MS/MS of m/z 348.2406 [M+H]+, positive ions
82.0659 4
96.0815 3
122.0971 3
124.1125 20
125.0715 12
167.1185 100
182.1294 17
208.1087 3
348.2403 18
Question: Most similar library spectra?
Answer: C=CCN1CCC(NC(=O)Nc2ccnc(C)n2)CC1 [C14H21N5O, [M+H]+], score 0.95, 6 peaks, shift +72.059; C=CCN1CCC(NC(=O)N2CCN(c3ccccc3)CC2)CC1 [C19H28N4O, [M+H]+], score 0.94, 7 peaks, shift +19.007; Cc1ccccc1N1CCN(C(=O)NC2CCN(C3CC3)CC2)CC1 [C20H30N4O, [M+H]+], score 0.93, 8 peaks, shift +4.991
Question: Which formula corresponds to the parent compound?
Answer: C18H29N5O2
Question: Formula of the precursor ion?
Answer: C18H30N5O2+
Question: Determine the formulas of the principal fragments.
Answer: 182.1294 C9H16N3O+, 167.1185 C9H15N2O+, 125.0715 C6H9N2O+, 124.1125 C8H14N+, 96.0815 C6H10N+, 82.0659 C5H8N+
Question: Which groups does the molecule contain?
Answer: tertiary amine, urea, piperidine
Question: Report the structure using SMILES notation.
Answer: C=CCN1CCC(NC(=O)N2CCCC(Cc3nc(C)no3)C2)CC1
Question: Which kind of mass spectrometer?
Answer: Bruker timsTOF Pro 2
Question: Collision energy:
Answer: stepped 20/40/60 eV
Question: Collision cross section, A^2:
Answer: 183.6
